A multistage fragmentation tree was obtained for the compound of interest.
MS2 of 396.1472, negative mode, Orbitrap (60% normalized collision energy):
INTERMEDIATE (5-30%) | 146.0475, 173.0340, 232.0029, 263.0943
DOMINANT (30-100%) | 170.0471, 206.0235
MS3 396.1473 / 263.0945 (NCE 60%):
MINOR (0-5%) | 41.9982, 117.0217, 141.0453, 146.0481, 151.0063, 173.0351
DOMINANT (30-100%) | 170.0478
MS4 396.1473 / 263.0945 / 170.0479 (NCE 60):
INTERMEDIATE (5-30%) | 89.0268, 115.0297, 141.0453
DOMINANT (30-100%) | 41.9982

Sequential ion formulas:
C22H23ClN3O2-, minus C8H7NO gives C14H16ClN2O-, minus C4H10Cl gives C10H6N2O-
adduct	[M-H]-
formula	C22H24ClN3O2
smiles	Cc1cccc(NC(=O)CCc2nc3cc(Cl)ccc3n(CC(C)C)c2=O)c1
name	3-(7-chloro-4-isobutyl-3-oxo-3,4-dihydro-2-quinoxalinyl)-N-(3-methylphenyl)propanamide
